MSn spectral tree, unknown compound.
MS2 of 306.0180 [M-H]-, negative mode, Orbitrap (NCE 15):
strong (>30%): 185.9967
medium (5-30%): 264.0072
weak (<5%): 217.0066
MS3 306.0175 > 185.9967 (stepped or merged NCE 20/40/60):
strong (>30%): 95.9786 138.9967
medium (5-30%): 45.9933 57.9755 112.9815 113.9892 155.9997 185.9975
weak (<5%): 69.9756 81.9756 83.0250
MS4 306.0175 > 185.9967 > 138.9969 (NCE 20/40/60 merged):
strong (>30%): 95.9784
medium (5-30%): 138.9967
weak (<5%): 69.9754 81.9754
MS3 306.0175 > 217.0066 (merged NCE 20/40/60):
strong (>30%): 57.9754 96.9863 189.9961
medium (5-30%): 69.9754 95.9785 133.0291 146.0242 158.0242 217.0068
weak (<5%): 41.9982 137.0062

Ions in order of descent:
C12H8N3O5S- -(C2H3NO3)-> C10H5N2O2S-
Composition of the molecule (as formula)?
C12H9N3O5S
What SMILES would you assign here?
c1ccc(C(=O)Nc2ncc([N+](=O)[O-])s2)c(OC(C)=O)c1
Library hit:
Nitazoxanide
